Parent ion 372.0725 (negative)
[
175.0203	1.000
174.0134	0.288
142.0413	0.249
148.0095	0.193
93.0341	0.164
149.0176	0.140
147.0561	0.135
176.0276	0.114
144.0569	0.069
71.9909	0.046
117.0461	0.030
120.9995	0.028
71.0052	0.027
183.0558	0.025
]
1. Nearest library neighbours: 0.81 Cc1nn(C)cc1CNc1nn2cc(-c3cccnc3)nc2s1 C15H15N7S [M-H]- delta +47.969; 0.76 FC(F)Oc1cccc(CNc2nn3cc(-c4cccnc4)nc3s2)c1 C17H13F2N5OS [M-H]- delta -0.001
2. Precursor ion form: [M-H]-
3. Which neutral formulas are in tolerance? C13H19Cl2F6N (-0.3 ppm), C10H21FN5O3PS2 (-2.6 ppm), C17H13F2N5OS (-3.0 ppm), C11H21ClFN5O2S2 (-3.1 ppm); 141 CHNOPSFCl formulas within 10 ppm
4. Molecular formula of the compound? C17H13F2N5OS
5. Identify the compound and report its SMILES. FC(F)Oc1ccccc1CNc1nn2cc(-c3cccnc3)nc2s1
6. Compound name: N-{[2-(difluoromethoxy)phenyl]methyl}-6-(pyridin-3-yl)imidazo[2,1-b][1,3,4]thiadiazol-2-amine
7. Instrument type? Bruker timsTOF Pro 2
8. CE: 60 eV
9. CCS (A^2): 185.8
